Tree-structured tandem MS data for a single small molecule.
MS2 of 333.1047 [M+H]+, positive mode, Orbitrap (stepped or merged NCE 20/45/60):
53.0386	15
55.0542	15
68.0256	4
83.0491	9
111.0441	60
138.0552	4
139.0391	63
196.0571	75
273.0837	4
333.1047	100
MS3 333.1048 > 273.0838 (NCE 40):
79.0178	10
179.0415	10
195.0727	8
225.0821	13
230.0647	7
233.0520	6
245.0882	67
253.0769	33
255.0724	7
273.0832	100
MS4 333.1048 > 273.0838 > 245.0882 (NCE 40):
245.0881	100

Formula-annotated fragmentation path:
C17H15F2N2O3+ -(C2H4O2)-> C15H11F2N2O+ -(CO)-> C14H11F2N2+
{"formula": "C17H14F2N2O3", "smiles": "COCc1ccc(C(=O)Nc2cc(C)nc3c(F)cc(F)cc23)o1"}
